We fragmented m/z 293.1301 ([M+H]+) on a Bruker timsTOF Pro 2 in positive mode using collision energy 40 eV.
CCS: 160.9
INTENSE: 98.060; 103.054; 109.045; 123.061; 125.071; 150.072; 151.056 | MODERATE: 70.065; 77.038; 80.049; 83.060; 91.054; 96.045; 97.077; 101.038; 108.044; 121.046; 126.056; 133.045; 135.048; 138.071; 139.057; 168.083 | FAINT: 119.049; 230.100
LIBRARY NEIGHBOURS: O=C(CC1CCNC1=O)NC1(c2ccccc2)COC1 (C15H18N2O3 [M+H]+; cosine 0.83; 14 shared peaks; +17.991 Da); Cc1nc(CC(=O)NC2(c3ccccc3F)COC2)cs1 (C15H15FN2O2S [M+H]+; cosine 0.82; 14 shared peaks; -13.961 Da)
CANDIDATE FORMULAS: C15H17FN2O3 (+1.7 ppm), C13H19F3N2S (+2.5 ppm), C15H20N2O2S (-5.9 ppm); 30 CHNOPSFCl formulas within 10 ppm
FORMULA: C15H17FN2O3
PRECURSOR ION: C15H18FN2O3+
FRAGMENTS: 151.056 C9H8FO+; 125.071 C6H9N2O+; 123.061 C8H8F+; 109.045 C7H6F+; 103.054 C8H7+
DIAGNOSTIC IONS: 109.045 = fluorobenzyl
SMILES: O=C1CC(C(=O)NC2(c3ccccc3F)COC2)CCN1
